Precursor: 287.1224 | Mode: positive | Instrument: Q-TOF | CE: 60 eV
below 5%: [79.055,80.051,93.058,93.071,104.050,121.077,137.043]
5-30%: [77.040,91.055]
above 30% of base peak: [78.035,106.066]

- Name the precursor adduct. [M+H]+
- neutral_monoisotopic_mass: 286.1140
- Which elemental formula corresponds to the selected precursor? C16H19N2OS+
- Main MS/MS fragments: 106.066 C7H8N+, 78.035 C5H4N+, 77.040 C6H5+
- Any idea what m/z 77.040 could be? C6H5+
- Going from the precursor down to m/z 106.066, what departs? C9H11NOS
- Are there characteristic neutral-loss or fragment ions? 77.040 = phenyl
- So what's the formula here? C16H18N2OS
- Total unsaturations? 9
- Functional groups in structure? amide, thioether, benzene ring, pyridine
- Please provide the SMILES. Cc1ccccc1SCC(=O)NC(C)c1ccccn1
